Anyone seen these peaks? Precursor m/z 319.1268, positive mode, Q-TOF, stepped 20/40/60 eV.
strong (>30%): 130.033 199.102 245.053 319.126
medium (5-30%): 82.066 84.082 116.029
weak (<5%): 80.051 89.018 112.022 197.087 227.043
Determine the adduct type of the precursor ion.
[M+H]+
Formulas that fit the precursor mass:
C9H23FN4O3S2 (-0.1 ppm), C12H22N4O2S2 (+3.5 ppm), C9H18ClF3N6O (+3.9 ppm), C10H24FN2O4PS (+5.3 ppm), C15H24FO2PS (-7.4 ppm); 55 CHNOPSFCl formulas within 10 ppm
Formula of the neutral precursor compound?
C12H22N4O2S2
What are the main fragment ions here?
245.053 C8H13N4OS2+; 199.102 C8H15N4S+; 130.033 C5H8NOS+; 116.029 C3H6N3S+; 84.082 C5H10N+
Which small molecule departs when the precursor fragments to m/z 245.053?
C4H10O
What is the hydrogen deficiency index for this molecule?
4
Give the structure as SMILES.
Cc1nsc(NC2CCN(S(=O)(=O)C(C)(C)C)CC2)n1
